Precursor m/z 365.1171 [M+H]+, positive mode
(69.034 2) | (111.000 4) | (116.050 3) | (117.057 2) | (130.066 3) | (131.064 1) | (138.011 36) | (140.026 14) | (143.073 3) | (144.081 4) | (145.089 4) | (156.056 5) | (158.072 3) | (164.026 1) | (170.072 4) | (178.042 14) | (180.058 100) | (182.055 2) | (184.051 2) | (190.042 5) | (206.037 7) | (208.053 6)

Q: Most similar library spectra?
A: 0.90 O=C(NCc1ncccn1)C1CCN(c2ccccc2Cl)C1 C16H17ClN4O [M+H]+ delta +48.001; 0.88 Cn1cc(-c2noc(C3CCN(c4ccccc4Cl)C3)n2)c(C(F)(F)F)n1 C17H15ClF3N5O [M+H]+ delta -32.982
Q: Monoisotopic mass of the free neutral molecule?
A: 364.1091
Q: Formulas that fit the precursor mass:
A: C20H17ClN4O (+2.0 ppm), C8H19F3N8OS2 (+6.3 ppm), C19H18F2O5 (-6.6 ppm), C21H20N2S2 (+8.3 ppm); 125 CHNOPSFCl formulas within 10 ppm
Q: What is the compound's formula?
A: C20H17ClN4O
Q: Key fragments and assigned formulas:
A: 180.058 C10H11ClN+, 178.042 C10H9ClN+, 170.072 C10H8N3+, 156.056 C9H6N3+, 145.089 C10H11N+, 144.081 C10H10N+, 140.026 C7H7ClN+, 138.011 C7H5ClN+
Q: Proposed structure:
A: Clc1ccccc1N1CCC(c2nc(-c3cccc4[nH]ccc34)no2)C1
Q: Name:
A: 4-{5-[1-(2-chlorophenyl)pyrrolidin-3-yl]-1,2,4-oxadiazol-3-yl}-1H-indole
Q: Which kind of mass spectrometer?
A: Bruker timsTOF Pro 2
Q: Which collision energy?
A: 40 eV
Q: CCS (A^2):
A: 187.0
